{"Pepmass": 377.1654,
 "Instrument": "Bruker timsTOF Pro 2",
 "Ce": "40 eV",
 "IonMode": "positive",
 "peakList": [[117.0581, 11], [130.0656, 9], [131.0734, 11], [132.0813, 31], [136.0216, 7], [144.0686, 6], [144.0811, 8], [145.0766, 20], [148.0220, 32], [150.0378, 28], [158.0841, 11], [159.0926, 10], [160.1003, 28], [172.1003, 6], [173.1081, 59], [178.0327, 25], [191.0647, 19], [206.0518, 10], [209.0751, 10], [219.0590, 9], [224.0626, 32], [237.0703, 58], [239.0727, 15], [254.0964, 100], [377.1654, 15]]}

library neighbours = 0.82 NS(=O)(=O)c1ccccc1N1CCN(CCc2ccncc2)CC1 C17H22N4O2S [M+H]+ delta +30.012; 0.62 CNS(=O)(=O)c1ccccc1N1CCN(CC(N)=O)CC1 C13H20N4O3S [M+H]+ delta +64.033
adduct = [M+H]+
formula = C18H24N4O3S
precursor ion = C18H25N4O3S+
fragments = 254.0964 C11H16N3O2S+, 237.0703 C11H13N2O2S+, 173.1081 C11H13N2+
groups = tertiary amine; aniline nitrogen; sulfonamide; benzene ring; piperazine
smiles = NS(=O)(=O)c1ccccc1N1CCN(Cc2noc3c2CCCC3)CC1
name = 2-{4-[(4,5,6,7-tetrahydro-1,2-benzoxazol-3-yl)methyl]piperazin-1-yl}benzene-1-sulfonamide
